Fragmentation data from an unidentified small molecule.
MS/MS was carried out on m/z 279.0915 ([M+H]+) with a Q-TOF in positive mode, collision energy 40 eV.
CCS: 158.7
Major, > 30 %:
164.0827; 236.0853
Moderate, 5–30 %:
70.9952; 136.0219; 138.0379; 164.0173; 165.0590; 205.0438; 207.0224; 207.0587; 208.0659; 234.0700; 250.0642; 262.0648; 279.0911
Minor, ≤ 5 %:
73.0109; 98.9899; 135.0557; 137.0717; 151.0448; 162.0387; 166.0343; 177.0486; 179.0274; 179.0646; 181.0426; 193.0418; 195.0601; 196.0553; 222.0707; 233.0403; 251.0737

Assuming [M+H]+, subtracting the adduct gives 279.0915 - 1.0073 = 278.0842 Da for the neutral.
Against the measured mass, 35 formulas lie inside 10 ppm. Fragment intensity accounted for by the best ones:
C6H13F3N4O5 +1.5 ppm, 86%
C12H14N4O2S +1.7 ppm, 100%
C9H15FN4O3S -2.4 ppm, 90%
C10H16FN2O4P +3.8 ppm, 85%
C9H12F2N4O4 +5.6 ppm, 97%
The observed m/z 233.0403 matches C11H9N2O2S+, which is contained in C12H14N4O2S and absent from C9H12F2N4O4.
Formula C12H14N4O2S matches the most product ion signal (+1.7 ppm, 8 rings plus double bonds).
Working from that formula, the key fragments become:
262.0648 C12H12N3O2S+, loss of ammonia (H3N)
250.0642 C11H12N3O2S+, loss of CH3N
236.0853 C11H14N3OS+, loss of isocyanic acid (CHNO)
234.0700 C11H12N3OS+, loss of formamide (or NH3 + CO) (CH3NO)
205.0438 C10H9N2OS+, loss of C2H6N2O
Each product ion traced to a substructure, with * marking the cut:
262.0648 *C(=O)c1sc(-c2c(C)c(C)nn(C)c2=O)nc1C
236.0853 *c1sc(-c2c(C)c(C)nn(C)c2=O)nc1C
234.0700 *c1sc(-c2c(C)c(C)nn(C)c2=O)nc1C
Everything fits 4-methyl-2-(2,5,6-trimethyl-3-oxo-2,3-dihydropyridazin-4-yl)-1,3-thiazole-5-carboxamide, C12H14N4O2S, SMILES O=c1c(-c2nc(C)c(C(N)=O)s2)c(C)c(C)nn1C.
